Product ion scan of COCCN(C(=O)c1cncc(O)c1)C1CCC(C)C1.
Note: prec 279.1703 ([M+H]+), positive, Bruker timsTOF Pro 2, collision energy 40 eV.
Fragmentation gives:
94.0293 : 0.92,
96.0450 : 0.15,
122.0241 : 1.00,
124.0396 : 0.33,
124.1126 : 0.07,
150.0424 : 0.06,
156.1390 : 0.18,
165.0664 : 0.41
Collision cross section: 173.0
